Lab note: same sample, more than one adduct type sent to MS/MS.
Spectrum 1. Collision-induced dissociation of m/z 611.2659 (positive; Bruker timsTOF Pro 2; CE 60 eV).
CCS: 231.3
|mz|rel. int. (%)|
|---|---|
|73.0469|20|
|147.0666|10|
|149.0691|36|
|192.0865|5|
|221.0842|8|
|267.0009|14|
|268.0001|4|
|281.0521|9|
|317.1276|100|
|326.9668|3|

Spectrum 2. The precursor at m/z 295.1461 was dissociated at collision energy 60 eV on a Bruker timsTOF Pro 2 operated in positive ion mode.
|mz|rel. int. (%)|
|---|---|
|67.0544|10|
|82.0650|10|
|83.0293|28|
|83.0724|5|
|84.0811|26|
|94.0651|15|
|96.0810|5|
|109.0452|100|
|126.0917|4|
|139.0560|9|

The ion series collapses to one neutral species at 294.1383 from 611.2659 as [2M+Na]+; 294.1388 from 295.1461 as [M+H]+.
FORMULA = C15H19FN2O3
FRAGMENTS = from the [M+H]+ precursor, 109.0452 C7H6F+; 94.0651 C6H8N+; 84.0811 C5H10N+; 83.0293 C5H4F+; 82.0650 C5H8N+
SMILES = c1cc(C)c(OCC(=O)N2CCCC(C(N)=O)C2)cc1F
